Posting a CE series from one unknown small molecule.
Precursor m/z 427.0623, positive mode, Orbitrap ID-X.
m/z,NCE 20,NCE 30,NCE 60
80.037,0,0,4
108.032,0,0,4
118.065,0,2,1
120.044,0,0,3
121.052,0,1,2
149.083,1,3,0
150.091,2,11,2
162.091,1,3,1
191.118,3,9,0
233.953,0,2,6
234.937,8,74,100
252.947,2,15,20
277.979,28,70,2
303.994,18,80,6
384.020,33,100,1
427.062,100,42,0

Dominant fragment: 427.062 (C16H20IN4O2+) at low energy, 234.937 (C5H4IN2O+) at high energy.
Adduct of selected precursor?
[M+H]+
Write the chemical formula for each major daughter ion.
384.020 C14H15IN3O2+; 303.994 C9H11IN3O+; 277.979 C7H9IN3O+; 234.937 C5H4IN2O+; 150.091 C9H12NO+
Which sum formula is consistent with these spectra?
C16H19IN4O2
Which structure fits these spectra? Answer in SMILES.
COc1ccccc1N1CCN(C(=O)c2c(I)cnn2C)CC1
